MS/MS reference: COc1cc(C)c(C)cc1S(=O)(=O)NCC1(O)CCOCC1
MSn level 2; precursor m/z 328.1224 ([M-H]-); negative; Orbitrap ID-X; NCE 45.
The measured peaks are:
```text
[214.0534, 100%] = C9H12NO3S-
[199.0427, 7%] = C9H11O3S-
[135.0683, 7%]
[328.1217, 5%] = C15H22NO5S-
```
